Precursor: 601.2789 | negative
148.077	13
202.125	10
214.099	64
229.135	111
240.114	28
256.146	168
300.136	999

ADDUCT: [2M-H]-
FORMULA: C16H19N3O3
GROUPS: carboxylic acid, amide, benzene ring, pyrazole
SMILES: Cc1cc(C)cc(C(=O)Nc2cnn(C(C)(C)C(=O)O)c2)c1
INSTRUMENT: Bruker timsTOF Pro 2
COLLISION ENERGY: stepped 20/40/60 eV
CCS: 242.8
